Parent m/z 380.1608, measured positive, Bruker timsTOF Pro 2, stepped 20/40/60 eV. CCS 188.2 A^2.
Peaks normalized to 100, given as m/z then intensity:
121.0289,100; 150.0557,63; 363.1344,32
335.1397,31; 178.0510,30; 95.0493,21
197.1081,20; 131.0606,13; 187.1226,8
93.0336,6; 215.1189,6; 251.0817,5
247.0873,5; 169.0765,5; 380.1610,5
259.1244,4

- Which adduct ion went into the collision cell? [M+H]+
- Annotated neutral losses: H3N (ammonia) to 363.1344
- Empirical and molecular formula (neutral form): C21H21N3O4
- Give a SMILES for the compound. N1(C(=O)COc2ccccc2C(N)=O)c2ccccc2NC(=O)C12CCCC2
